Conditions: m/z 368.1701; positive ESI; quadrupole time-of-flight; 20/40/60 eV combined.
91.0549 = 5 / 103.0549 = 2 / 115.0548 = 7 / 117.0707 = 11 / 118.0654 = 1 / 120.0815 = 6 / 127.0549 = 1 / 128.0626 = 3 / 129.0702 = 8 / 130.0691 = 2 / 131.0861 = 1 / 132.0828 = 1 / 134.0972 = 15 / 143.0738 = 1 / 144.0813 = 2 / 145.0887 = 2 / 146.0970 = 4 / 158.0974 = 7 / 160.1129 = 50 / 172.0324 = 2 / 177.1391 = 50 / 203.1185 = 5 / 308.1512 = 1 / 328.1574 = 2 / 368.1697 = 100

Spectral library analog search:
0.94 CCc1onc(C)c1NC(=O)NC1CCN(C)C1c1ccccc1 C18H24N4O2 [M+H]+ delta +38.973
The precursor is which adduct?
[M+H]+
Neutral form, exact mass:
367.1620
Which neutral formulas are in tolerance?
C18H25NO7 (-0.8 ppm), C13H22N9O2P (-1.6 ppm), C17H20F3N5O (+2.3 ppm), C15H26FNO8 (-3.9 ppm), C13H26ClF4N3O2 (-5.8 ppm); 57 CHNOPSFCl formulas within 10 ppm
So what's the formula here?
C17H20F3N5O
Which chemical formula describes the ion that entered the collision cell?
C17H21F3N5O+
What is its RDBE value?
9
Assigned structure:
CN1CCC(NC(=O)Nc2cn(C)nc2C(F)(F)F)C1c1ccccc1
